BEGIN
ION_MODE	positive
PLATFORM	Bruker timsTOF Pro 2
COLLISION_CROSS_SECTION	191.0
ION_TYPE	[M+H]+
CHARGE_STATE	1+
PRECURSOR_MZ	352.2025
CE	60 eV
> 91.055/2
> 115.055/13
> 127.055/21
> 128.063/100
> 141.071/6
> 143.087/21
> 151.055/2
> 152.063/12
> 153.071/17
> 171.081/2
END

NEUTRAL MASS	351.1947
PRECURSOR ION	C21H26N3O2+
FRAGMENTS	143.087 C11H11+; 128.063 C10H8+; 127.055 C10H7+
FORMULA	C21H25N3O2
RDBE	11
GROUPS	amide, benzene ring
SMILES	c1cccc2c1CCC21CC1C(=O)NC(c1nc(C2CC2)no1)C(C)C
